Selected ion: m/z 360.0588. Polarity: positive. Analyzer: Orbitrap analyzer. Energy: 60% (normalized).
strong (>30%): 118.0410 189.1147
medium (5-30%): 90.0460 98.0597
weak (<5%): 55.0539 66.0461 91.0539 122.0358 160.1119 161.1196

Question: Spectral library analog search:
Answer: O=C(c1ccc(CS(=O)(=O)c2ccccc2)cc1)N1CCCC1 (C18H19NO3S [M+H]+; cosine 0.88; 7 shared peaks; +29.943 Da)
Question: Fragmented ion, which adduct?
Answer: [M+H]+
Question: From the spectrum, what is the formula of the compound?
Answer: C18H18BrNO2
Question: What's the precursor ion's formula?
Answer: C18H19BrNO2+
Question: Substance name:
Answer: 1-{4-[(4-bromophenoxy)methyl]benzoyl}pyrrolidine
Question: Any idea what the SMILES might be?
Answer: O=C(c1ccc(COc2ccc(Br)cc2)cc1)N1CCCC1
